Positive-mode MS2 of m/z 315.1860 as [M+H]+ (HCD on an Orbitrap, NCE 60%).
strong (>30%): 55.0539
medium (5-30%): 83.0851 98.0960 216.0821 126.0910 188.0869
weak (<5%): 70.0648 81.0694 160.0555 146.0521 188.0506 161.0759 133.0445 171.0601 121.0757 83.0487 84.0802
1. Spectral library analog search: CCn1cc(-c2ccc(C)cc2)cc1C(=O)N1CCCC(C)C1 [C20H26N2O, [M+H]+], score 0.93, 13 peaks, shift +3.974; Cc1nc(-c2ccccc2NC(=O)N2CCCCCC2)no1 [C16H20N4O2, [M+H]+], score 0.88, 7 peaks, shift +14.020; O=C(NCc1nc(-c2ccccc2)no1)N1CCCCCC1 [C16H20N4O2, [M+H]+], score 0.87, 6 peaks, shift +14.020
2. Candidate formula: C19H23FN2O
3. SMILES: CCn1cc(-c2ccc(F)cc2)cc1C(=O)N1CCCCCC1
4. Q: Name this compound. 1-[1-ETHYL-4-(4-FLUOROPHENYL)-1H-PYRROLE-2-CARBONYL]AZEPANE
